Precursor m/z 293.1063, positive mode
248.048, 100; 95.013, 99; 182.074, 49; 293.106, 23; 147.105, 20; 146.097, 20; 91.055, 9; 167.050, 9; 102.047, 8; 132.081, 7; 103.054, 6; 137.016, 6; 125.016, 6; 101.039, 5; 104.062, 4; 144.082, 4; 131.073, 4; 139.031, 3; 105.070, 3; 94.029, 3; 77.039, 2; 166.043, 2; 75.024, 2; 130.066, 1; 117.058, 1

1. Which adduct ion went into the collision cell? [M+H]+
2. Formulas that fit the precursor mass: C10H20ClF3N2S (+0.8 ppm), C14H22Cl2O2 (-2.3 ppm), C12H20O6S (+3.3 ppm), C15H17ClN2O2 (+4.0 ppm), C12H18ClF5 (-9.2 ppm); 42 CHNOPSFCl formulas within 10 ppm
3. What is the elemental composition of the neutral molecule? C15H17ClN2O2
4. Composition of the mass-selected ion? C15H18ClN2O2+
5. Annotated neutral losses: C2H7N (dimethylamine or ethylamine) to 248.048
6. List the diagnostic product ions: 125.016 = chlorobenzyl, 91.055 = benzyl/tropylium
7. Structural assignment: CN(C)CC(NC(=O)c1ccoc1)c1ccc(Cl)cc1
8. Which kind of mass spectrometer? Bruker timsTOF Pro 2
9. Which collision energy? 20/40/60 eV combined
10. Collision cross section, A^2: 170.3
